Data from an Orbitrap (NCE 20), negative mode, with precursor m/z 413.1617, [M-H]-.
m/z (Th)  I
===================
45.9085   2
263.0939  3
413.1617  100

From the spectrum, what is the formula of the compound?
C24H22N4O3
Annotated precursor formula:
C24H21N4O3-
Known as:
6-(2-phenoxypropanoyl)-2-phenyl-5,6,7,8-tetrahydropyrazolo[1,5-a]pyrido[3,4-d]pyrimidin-9(1H)-one
Give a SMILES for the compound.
CC(Oc1ccccc1)C(=O)N1CCc2c(nc3cc(-c4ccccc4)[nH]n3c2=O)C1
